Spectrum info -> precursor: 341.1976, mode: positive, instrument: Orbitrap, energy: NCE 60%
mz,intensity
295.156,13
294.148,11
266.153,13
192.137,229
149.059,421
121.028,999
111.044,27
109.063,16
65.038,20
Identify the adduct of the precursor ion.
[M+H]+
Calculate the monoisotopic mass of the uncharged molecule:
340.1899
Formula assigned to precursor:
C19H25N4O2+
Key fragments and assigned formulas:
192.137 C10H16N4+, 149.059 C9H9O2+, 121.028 C7H5O2+
Chemical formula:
C19H24N4O2
SMILES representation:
CCOc1ccc(C(=O)NCc2ccnc(N3CCCCC3)n2)cc1
